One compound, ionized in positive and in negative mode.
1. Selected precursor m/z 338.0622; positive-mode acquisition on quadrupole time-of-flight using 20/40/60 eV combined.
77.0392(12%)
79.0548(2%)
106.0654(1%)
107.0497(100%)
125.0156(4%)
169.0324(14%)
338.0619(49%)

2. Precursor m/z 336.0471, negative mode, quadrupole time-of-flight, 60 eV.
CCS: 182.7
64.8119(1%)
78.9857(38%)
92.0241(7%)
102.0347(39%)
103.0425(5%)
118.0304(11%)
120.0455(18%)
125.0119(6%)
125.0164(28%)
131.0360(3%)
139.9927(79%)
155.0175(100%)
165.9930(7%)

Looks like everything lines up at 337.0549 from 338.0622 as [M+H]+, 337.0544 from 336.0471 as [M-H]- neutral.
Which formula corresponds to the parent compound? C16H16ClNO3S. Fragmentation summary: from the [M+H]+ precursor, 169.0324 C8H9O2S+; 125.0156 C7H6Cl+; 77.0392 C6H5+. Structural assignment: CS(=O)(=O)c1ccc(CNC(=O)Cc2ccc(Cl)cc2)cc1.
